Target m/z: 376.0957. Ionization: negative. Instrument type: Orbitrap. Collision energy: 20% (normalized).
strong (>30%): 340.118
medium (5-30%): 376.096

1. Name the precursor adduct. [M+Cl]-
2. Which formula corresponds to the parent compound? C19H19NO5
3. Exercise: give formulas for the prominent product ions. 340.118 C19H18NO5-
4. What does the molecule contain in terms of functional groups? ester; amide; alcohol; methoxy; benzene ring
5. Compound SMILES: c12ccccc1C(O)(CNC(=O)c1ccc(C(=O)OC)cc1)CCO2
